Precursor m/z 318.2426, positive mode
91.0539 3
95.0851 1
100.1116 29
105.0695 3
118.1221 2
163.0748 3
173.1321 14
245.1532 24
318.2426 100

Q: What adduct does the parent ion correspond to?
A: [M+H]+
Q: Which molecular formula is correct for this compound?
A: C20H31NO2
Q: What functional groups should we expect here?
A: ester; tertiary amine; benzene ring
Q: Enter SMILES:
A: CCN(CC)CCOC(=O)C(c1ccccc1)C1CCCCC1
Q: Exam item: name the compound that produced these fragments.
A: drofenine
Q: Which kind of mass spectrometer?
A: Orbitrap ID-X
Q: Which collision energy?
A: NCE 20%
